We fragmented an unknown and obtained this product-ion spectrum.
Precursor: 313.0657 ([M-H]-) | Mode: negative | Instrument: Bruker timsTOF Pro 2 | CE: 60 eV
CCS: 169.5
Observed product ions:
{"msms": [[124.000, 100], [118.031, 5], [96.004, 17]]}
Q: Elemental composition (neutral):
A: C16H14N2O3S
Q: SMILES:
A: c1cccc(SCc2nnc(-c3ccccc3OC)o2)c1O
